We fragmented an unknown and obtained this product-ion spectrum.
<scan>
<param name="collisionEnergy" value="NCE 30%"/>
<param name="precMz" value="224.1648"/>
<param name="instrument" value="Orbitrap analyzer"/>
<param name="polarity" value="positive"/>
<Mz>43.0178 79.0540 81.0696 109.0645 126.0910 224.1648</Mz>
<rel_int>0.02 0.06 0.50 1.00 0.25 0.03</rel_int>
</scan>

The [M+H-H2O]+ assignment implies a neutral mass of 224.1648 + 17.0033 = 241.1681 Da.
Formula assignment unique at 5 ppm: C13H23NO3 (err +1.2 ppm, RDBE 3).
Fragment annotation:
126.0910 C7H12NO+, loss of C6H10O
109.0645 C7H9O+, loss of C6H13NO
81.0696 C6H9+, loss of C7H13NO2
79.0540 C6H7+, loss of C7H15NO2
With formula C13H23NO3, the structure that explains the spectrum is CC=CC=C(C)C(=O)NC(CO)C(C)(O)CC.
Heads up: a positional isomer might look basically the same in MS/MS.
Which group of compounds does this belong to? Fatty amides
